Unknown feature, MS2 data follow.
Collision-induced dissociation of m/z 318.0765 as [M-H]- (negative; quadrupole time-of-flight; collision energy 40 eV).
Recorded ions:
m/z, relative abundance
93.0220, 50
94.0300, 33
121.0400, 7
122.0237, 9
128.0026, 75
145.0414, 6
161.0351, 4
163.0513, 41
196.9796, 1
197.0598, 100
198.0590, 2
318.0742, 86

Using [M-H]-, the arithmetic 318.0765 + 1.0073 gives 319.0838 Da for M.
66 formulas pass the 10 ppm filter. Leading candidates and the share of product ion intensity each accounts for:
C11H17N3O6S -0.1 ppm, 100%
C14H14ClN5O2 +0.5 ppm, 99%
C9H11F2N7O4 -0.9 ppm, 100%
C9H15Cl2N9 +3.2 ppm, 100%
C14H14ClN5O2 or C9H15Cl2N9? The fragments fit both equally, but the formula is C14H14ClN5O2 (+0.5 ppm, RDBE 10).
Fragment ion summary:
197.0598 C8H10ClN4-, loss of C6H3NO2
163.0513 C8H7N2O2-, loss of C6H6ClN3
128.0026 C4H3ClN3-, loss of C10H10N2O2
121.0400 C6H5N2O-, loss of C8H8ClN3O
94.0300 C5H4NO-, loss of C9H9ClN4O
Matched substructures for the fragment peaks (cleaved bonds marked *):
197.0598 *N1CCN(c2ncc(Cl)cn2)CC1
128.0026 *N(*)c1ncc(Cl)cn1
94.0300 *c1ccc(=O)[nH]c1
The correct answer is 5-[4-(5-chloropyrimidin-2-yl)piperazine-1-carbonyl]-1,2-dihydropyridin-2-one, C14H14ClN5O2, SMILES O=C(c1ccc(=O)[nH]c1)N1CCN(c2ncc(Cl)cn2)CC1.
